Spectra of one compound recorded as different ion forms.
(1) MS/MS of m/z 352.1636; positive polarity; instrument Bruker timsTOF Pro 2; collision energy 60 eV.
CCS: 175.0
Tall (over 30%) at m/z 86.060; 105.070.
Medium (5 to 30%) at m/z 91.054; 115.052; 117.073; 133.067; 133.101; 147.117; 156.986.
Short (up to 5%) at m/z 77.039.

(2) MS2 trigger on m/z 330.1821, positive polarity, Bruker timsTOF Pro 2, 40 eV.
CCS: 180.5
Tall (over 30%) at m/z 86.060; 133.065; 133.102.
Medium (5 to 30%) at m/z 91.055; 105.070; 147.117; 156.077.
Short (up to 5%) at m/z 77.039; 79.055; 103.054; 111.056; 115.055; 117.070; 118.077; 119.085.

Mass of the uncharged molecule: 329.1744 from 352.1636 as [M+Na]+; 329.1748 from 330.1821 as [M+H]+.
- Composition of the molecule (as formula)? C18H23N3O3
- Determine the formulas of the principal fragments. from the [M+Na]+ precursor, 133.067 C9H9O+; 117.073 C9H9+; 105.070 C8H9+; 91.054 C7H7+; 86.060 C4H8NO+
- Suggested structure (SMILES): CC(C)c1ccc(CCC(=O)N2CCOCC2c2ncon2)cc1
